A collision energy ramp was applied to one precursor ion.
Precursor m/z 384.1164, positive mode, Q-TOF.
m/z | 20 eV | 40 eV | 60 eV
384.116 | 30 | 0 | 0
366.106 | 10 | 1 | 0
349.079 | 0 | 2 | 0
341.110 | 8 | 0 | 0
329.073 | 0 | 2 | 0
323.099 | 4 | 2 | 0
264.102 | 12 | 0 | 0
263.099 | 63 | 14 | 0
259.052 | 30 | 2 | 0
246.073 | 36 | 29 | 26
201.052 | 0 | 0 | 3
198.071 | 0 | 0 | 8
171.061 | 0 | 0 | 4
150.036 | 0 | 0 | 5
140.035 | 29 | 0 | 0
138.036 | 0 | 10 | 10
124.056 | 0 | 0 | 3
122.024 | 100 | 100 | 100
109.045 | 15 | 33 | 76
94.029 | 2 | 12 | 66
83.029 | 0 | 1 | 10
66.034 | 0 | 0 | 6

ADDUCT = [M+H]+
FRAGMENTS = 259.052 C13H8FN2O3+
FORMULA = C20H15F2N3O3
SMILES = NC(=O)c1ccc(NC(=O)c2cccnc2OCc2ccccc2F)cc1F
